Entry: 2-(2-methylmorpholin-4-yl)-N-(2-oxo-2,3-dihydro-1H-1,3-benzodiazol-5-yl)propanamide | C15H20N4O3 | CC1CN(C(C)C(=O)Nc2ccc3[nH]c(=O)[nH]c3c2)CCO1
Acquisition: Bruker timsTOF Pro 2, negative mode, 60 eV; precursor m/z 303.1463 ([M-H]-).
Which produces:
{"moz": [118.0406, 133.0371, 147.0426, 174.0301, 176.0483], "ab": [13.2, 8.7, 100.0, 6.9, 6.7], "ann": ["C6H4N3-", "", "", "C8H4N3O2-", "C8H6N3O2-"]}
Ion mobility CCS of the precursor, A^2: 177.2
